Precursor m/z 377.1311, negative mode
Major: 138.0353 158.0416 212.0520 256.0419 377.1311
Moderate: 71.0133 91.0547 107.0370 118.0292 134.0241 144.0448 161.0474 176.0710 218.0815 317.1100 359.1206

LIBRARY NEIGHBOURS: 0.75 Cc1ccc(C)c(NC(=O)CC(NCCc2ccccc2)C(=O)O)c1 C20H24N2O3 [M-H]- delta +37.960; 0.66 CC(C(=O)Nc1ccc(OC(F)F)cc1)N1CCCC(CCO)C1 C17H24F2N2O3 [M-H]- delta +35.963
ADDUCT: [M-H]-
FORMULA: C19H20F2N2O4
FRAGMENTS: 218.0815 C12H12NO3-, 176.0710 C10H10NO2-, 161.0474 C9H7NO2-, 144.0448 C9H6NO-, 107.0370 C6H5NO-
SMILES: O=C(CC(NCCc1ccccc1)C(=O)O)Nc1ccc(OC(F)F)cc1
INSTRUMENT: Orbitrap ID-X
COLLISION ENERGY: stepped or merged NCE 20/30/60
